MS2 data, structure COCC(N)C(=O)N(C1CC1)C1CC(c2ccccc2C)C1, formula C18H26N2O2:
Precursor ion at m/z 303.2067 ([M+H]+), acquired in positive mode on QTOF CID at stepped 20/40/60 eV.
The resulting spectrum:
# LARGE (> 30 %)
145.102 [C11H13+] 202.160 [C14H20N+]
# MEDIUM (5–30 %)
74.061 [C3H8NO+] 91.055 [C7H7+] 105.071 [C8H9+] 115.055 [C9H7+] 117.071 [C9H9+] 129.071 [C10H9+] 130.078 [C10H10+] 303.208 [C18H27N2O2+]
# SMALL (≤ 5 %)
103.055 [C8H7+] 128.063 [C10H8+] 143.086 [C11H11+]
